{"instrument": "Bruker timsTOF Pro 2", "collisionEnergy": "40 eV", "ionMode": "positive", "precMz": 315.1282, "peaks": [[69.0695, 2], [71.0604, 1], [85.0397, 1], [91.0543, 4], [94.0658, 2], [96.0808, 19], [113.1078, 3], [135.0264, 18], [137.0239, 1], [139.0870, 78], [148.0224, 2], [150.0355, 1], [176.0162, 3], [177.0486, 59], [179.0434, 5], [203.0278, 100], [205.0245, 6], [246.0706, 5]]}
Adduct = [M+H]+
Neutral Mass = 314.1201
Precursor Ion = C16H19N4OS+
Fragments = 246.0706 C12H12N3OS+, 203.0278 C10H7N2OS+, 177.0486 C9H9N2S+, 139.0870 C7H11N2O+, 96.0808 C6H10N+
Formula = C16H18N4OS
Rdbe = 10
Groups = tertiary amine, urea, benzene ring, thiazole
Smiles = O=C(NCCN1CC=CC1)Nc1ncc(-c2ccccc2)s1
Name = 3-[2-(2,5-dihydro-1H-pyrrol-1-yl)ethyl]-1-(5-phenyl-1,3-thiazol-2-yl)urea
